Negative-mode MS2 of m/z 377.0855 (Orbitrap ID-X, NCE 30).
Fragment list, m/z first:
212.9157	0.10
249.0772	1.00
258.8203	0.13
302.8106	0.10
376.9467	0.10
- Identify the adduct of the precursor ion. [M+Cl]-
- What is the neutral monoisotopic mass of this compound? 342.1162
- Neutral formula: C12H22O11
